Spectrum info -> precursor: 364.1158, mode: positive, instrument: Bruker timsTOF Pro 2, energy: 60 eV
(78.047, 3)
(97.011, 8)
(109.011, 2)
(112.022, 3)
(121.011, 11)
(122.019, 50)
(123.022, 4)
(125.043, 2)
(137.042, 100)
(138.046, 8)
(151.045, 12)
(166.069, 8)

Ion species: [M+H]+
Neutral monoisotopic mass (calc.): 363.1075
Which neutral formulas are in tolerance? C10H23Cl2N5O5 (+2.5 ppm), C17H21N3O2S2 (+2.8 ppm), C10H24ClFN5O2PS (+6.7 ppm), C10H22FN3O8S (-7.3 ppm); 101 CHNOPSFCl formulas within 10 ppm
Formula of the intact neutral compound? C17H21N3O2S2
Exercise: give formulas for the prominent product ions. 151.045 C8H9NS+, 137.042 C8H9S+, 122.019 C7H6S+
Best-matching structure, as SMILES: CSc1ccc(CN(C)C(=O)CC(NC(N)=O)c2cccs2)cc1
Name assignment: 3-(carbamoylamino)-N-methyl-N-{[4-(methylsulfanyl)phenyl]methyl}-3-(thiophen-2-yl)propanamide
